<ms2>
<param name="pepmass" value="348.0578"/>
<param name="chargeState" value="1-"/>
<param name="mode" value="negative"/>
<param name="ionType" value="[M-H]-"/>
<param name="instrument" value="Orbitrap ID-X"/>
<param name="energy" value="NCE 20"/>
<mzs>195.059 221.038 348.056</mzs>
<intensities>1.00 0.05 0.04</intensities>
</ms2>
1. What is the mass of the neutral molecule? 349.0652
2. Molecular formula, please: C16H16ClN3O2S
3. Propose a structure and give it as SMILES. O=C(NNC(=O)c1csc2c1CCCC2)Nc1cccc(Cl)c1
